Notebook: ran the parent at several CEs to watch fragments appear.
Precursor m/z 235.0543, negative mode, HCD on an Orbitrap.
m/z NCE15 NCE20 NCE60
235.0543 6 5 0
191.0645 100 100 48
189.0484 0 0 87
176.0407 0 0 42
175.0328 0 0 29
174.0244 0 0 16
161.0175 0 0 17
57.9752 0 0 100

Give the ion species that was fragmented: [M-H]-
Which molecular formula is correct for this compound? C11H12N2O2S
Report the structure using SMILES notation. CCc1nc(C)c2c(C)c(C(=O)O)sc2n1
